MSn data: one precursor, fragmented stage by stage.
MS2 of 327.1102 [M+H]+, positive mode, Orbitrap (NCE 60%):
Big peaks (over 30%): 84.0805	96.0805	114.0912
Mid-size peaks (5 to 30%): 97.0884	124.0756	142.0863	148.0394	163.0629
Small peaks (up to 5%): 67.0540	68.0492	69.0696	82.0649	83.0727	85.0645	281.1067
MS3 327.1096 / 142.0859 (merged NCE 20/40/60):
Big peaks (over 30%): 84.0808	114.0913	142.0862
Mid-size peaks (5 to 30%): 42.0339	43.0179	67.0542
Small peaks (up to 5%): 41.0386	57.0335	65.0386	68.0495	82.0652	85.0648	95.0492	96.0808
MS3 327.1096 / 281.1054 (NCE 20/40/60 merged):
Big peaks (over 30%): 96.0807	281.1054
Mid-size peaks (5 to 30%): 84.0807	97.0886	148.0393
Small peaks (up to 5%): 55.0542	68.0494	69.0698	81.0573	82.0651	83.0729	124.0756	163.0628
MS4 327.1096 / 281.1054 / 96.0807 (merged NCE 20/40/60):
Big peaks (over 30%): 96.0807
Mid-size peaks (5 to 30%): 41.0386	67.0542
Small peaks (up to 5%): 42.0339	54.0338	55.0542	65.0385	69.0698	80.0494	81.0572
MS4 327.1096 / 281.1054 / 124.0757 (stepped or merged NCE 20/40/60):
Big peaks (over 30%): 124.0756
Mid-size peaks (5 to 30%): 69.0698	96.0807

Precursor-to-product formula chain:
C15H20ClN2O4+, minus C8H8ClNO2 gives C7H12NO2+
C15H20ClN2O4+, minus CH2O2 gives C14H18ClN2O2+, minus C8H8ClNO2 gives C6H10N+
C15H20ClN2O4+, minus CH2O2 gives C14H18ClN2O2+, minus C7H8ClNO gives C7H10NO+
Give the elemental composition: C15H19ClN2O4
Which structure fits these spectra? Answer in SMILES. COc1ccc(NC(=O)CN2CCCC2(C)C(=O)O)cc1Cl
